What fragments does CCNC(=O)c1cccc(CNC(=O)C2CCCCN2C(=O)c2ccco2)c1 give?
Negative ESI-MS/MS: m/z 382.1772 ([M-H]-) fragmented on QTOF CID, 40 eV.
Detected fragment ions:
110.0711 ... 11, 152.0586 ... 13, 153.0672 ... 100, 153.0720 ... 14, 178.0859 ... 10, 200.1100 ... 29, 203.0817 ... 43, 227.1030 ... 7, 227.1222 ... 10, 259.0997 ... 11, 271.1466 ... 52, 314.1523 ... 86, 314.1624 ... 12
CCS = 191.4
